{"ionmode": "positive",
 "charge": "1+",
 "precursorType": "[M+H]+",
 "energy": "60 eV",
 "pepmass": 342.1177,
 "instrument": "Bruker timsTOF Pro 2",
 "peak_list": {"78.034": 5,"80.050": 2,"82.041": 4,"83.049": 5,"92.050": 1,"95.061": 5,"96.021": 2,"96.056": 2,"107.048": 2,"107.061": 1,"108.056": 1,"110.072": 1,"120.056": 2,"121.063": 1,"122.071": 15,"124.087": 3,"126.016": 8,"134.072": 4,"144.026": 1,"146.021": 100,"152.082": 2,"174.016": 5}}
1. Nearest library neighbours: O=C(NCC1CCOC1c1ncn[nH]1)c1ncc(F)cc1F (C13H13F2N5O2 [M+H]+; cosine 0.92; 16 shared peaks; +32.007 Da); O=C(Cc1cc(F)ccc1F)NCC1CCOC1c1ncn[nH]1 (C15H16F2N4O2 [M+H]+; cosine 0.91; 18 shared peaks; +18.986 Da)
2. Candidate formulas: C9H17F6N5S (-1.4 ppm), C14H14F3N5O2 (+1.4 ppm), C8H16F5N5O4 (-5.3 ppm), C14H23ClF2NO2P (-5.5 ppm), C13H16FN5O5 (-9.2 ppm); 67 CHNOPSFCl formulas within 10 ppm
3. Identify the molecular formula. C14H14F3N5O2
4. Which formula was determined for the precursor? C14H15F3N5O2+
5. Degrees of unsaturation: 9
6. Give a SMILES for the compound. O=C(NCC1CCOC1c1ncn[nH]1)c1ncccc1C(F)(F)F
